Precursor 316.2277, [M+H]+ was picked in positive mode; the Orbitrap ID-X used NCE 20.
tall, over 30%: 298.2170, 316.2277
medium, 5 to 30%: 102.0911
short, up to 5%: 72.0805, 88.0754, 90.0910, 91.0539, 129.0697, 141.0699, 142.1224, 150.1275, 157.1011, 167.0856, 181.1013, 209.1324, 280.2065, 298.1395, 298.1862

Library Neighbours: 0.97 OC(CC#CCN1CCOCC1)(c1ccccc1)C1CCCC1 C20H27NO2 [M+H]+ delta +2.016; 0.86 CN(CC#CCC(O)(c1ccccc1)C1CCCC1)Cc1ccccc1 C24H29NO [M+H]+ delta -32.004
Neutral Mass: 315.2198
Formula: C20H29NO2
Fragments: 298.2170 C20H28NO+; 102.0911 C5H12NO+; 88.0754 C4H10NO+
Smiles: CCN(CC#CCC(O)(c1ccccc1)C1CCCC1)CCO
